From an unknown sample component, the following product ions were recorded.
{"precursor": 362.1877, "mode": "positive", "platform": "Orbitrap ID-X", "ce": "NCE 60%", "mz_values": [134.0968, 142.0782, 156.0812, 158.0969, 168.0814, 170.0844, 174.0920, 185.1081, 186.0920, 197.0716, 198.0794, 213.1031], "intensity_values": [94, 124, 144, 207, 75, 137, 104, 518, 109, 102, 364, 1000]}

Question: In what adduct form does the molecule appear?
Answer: [M+H]+
Question: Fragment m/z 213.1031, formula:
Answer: C13H13N2O+
Question: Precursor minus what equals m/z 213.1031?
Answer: C9H11NO
Question: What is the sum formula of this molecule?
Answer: C22H23N3O2
Question: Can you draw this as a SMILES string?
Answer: c1(=O)ccc(-c2ccc(C)c(C)c2)nn1CC(=O)N(CC)c1ccccc1
